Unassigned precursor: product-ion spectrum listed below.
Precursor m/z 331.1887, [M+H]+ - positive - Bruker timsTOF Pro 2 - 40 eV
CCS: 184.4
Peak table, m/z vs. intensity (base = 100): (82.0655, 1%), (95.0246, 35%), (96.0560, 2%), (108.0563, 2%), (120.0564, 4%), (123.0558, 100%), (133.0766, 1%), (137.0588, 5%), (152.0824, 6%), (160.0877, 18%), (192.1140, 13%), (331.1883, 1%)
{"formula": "C16H22N6O2", "smiles": "CCn1cc(C(=O)NCC2CC(OC)CN2c2ccncn2)cn1"}
